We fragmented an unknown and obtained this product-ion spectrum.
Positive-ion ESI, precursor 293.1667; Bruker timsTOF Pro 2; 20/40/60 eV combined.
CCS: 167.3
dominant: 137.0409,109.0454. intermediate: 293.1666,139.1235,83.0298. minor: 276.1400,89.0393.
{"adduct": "[M+H]+", "neutral_losses": "H3N (ammonia) to 276.1400", "formula": "C16H21FN2O2", "smiles": "C1CC(CC(N)=O)CCCN1C(=O)c1ccc(C)c(F)c1"}
